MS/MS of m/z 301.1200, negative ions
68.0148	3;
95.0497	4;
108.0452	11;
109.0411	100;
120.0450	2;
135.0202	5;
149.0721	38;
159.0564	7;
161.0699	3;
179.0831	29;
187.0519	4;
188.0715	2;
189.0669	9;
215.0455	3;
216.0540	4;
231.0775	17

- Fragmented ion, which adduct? [M-H]-
- Formula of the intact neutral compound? C16H18N2O4
- Structure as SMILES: Cc1cc(C(=O)Nc2ccnc(OC3CCOC3)c2)c(C)o1
- Instrument: Bruker timsTOF Pro 2
- Collision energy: 40 eV
- CCS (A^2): 181.6
